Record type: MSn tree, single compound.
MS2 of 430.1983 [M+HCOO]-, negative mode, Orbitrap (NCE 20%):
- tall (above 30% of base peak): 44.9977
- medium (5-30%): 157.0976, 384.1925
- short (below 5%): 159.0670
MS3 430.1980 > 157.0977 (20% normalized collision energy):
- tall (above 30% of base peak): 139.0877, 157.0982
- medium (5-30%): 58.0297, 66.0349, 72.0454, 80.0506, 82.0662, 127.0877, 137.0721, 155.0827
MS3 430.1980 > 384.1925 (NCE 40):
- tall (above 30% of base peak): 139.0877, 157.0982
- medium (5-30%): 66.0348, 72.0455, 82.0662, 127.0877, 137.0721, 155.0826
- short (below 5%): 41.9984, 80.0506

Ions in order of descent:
C22H28N3O6- -(C15H15NO4)-> C7H13N2O2-
C22H28N3O6- -(CH2O2)-> C21H26N3O4-
Formula	C21H27N3O4
Smiles	CNC(=O)CC1CN(C(=O)NCCc2ccc(OC)c3ccccc23)CC1O
